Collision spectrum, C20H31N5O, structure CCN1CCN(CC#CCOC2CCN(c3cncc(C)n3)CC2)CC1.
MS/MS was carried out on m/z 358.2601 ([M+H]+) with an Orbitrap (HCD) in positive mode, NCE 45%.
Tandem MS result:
large	122.071 [C6H8N3+], 127.123 [C7H15N2+], 176.118 [C10H14N3+]
medium	84.081 [C5H10N+], 70.065 [C4H8N+], 358.260 [C20H32N5O+], 148.087 [C8H10N3+], 72.081 [C4H10N+], 58.065 [C3H8N+], 111.092 [C6H11N2+], 174.103 [C10H12N3+], 113.107 [C6H13N2+]
